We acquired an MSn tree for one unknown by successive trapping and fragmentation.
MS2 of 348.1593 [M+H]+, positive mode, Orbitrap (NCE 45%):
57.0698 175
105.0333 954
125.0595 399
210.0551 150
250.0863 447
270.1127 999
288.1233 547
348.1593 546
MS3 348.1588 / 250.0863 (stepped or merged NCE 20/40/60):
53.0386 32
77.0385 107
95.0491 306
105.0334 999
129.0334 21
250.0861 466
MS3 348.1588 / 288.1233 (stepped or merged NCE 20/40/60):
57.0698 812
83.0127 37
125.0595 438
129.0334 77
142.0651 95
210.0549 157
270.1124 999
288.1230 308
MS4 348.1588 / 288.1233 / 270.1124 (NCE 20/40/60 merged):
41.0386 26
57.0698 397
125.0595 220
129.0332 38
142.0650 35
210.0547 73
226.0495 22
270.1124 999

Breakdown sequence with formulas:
C22H22NO3+, minus C6H10O gives C16H12NO2+
{"formula": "C22H21NO3", "smiles": "CCCCc1c(O)[nH]c(-c2ccccc2)c(C(=O)c2ccccc2)c1=O"}
